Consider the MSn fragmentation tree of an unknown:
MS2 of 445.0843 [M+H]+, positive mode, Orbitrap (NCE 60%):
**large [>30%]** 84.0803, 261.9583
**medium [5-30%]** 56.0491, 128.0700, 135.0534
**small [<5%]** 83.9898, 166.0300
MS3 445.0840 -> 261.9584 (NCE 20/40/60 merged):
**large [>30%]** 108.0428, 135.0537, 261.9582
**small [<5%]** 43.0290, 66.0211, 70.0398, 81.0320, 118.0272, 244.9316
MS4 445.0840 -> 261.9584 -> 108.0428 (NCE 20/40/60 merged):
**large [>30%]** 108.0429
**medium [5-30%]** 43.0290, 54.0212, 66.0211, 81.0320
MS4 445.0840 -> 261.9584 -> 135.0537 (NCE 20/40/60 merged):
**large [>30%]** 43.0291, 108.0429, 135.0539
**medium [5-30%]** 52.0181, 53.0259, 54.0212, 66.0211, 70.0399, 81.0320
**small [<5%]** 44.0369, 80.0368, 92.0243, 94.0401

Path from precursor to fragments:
C15H22IN6O2+ -(C10H17NO2)-> C5H5IN5+ -(I)-> C5H5N5+
formula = C15H21IN6O2
smiles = O=C(OC(C)(C)C)N1CCCC(n2nc(I)c3c(N)ncnc32)C1
